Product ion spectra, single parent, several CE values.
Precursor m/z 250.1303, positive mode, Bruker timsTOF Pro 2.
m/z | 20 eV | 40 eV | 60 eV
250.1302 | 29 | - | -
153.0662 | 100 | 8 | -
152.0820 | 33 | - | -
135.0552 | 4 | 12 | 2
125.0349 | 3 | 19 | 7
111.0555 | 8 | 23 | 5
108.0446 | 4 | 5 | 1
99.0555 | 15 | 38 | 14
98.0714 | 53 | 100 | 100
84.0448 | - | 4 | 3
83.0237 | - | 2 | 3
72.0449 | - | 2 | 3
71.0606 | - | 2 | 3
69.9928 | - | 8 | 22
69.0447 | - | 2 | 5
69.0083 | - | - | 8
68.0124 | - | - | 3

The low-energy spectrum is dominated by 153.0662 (C7H9N2O2+), the high-energy spectrum by 98.0714 (C4H8N3+).
Adduct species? [M+H]+. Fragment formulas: 153.0662 C7H9N2O2+; 152.0820 C7H10N3O+; 135.0552 C7H7N2O+; 125.0349 C5H5N2O2+; 111.0555 C5H7N2O+; 99.0555 C4H7N2O+; 98.0714 C4H8N3+. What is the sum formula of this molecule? C11H15N5O2. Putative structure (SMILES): Cc1nc(C)n(CCC(=O)Nc2cc(C)on2)n1. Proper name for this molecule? 3-(3,5-dimethyl-1H-1,2,4-triazol-1-yl)-N-(5-methyl-1,2-oxazol-3-yl)propanamide.
